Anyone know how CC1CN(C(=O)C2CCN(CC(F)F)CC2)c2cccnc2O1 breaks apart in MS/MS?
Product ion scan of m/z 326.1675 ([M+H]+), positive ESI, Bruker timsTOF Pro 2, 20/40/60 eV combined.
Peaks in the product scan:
92.031 55
94.047 47
110.048 65
118.066 56
120.063 109
138.072 46
146.078 73
148.094 393
151.087 157
158.078 126
176.089 999
326.168 604
